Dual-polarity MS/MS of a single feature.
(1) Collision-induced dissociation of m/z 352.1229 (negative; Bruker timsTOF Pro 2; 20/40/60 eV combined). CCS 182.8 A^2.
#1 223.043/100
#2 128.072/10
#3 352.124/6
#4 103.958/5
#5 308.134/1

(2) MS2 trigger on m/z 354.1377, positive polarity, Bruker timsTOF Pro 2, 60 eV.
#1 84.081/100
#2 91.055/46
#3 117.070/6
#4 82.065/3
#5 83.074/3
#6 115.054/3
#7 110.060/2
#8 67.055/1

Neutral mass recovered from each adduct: 353.1302 from 352.1229 as [M-H]-; 353.1304 from 354.1377 as [M+H]+.
Q: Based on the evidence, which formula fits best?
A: C17H23NO5S
Q: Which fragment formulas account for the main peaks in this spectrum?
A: from the [M+H]+ precursor, 117.070 C9H9+; 91.055 C7H7+; 84.081 C5H10N+; 82.065 C5H8N+
Q: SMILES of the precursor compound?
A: O=C(O)C1CCCCN1C(=O)CS(=O)(=O)CCCc1ccccc1
